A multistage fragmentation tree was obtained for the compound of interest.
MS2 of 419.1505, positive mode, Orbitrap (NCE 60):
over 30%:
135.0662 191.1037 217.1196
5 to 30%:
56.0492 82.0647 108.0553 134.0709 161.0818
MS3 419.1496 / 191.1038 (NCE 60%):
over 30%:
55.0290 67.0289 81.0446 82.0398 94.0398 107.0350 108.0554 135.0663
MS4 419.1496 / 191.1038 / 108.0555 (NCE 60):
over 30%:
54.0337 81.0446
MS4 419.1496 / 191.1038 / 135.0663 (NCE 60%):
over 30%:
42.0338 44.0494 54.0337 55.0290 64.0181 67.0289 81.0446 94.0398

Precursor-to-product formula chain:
C18H21ClFN8O+, minus C10H10ClFN2O gives C8H11N6+, minus C2H4N2 gives C6H7N4+
Adduct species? [M+H]+. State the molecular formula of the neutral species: C18H20ClFN8O. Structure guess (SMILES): c1cc(NC(=O)CN2CCN(c3ncnc4c3nnn4CC)CC2)cc(Cl)c1F.
